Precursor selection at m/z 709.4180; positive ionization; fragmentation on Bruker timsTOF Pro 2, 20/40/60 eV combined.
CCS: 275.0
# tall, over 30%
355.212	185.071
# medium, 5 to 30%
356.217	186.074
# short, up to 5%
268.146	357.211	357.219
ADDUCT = [2M+H]+
FORMULA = C20H26N4O2
PRECURSOR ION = C40H53N8O4+
GROUPS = amide, tertiary amine, benzene ring, morpholine, pyrrolidine, pyrazole
SMILES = CC1C(N2CCOCC2)CCN1C(=O)c1cn(C)nc1-c1ccccc1
